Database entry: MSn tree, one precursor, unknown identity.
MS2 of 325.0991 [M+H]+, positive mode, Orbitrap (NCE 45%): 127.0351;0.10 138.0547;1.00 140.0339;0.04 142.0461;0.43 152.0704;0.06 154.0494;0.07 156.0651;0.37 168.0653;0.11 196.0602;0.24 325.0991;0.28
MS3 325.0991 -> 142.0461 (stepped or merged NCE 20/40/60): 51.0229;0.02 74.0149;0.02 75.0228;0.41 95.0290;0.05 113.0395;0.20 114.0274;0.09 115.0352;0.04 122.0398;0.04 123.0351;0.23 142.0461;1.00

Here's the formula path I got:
C15H15F2N2O4+ -(C8H9NO4)-> C7H6F2N+
formula: C15H14F2N2O4
smiles: C(=O)(Cn1cc(OC)c(=O)cc1CO)Nc1ccc(F)cc1F
